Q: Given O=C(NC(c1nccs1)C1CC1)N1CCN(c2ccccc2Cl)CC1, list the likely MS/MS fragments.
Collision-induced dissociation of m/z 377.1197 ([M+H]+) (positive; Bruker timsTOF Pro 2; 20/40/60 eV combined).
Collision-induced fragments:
- BIG PEAKS [above 30% of base peak]: 138.0378 [C7H8NS+], 181.0439 [C8H9N2OS+], 197.0847 [C10H14ClN2+]
- MID-SIZE PEAKS [5-30%]: 123.0142 [C6H5NS+], 136.0222 [C7H6NS+], 154.0425 [C8H9ClN+], 377.1208 [C18H22ClN4OS+]
- SMALL PEAKS [below 5%]: 98.0062 [C4H4NS+]
